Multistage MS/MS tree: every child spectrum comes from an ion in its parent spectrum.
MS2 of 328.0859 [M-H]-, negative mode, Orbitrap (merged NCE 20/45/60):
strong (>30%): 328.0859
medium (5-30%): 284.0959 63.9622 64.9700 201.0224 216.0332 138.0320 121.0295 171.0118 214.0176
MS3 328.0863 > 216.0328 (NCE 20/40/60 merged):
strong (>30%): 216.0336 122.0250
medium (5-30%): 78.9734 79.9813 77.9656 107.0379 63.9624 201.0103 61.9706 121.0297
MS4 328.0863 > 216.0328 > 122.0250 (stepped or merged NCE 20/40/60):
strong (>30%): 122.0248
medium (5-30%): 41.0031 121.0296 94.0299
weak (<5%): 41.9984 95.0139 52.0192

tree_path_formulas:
C14H18NO6S- -(C6H8O2)-> C8H10NO4S-
formula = C14H19NO6S
smiles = COc1ccc(S(=O)(=O)N2CCC(C(=O)O)CC2)c(OC)c1
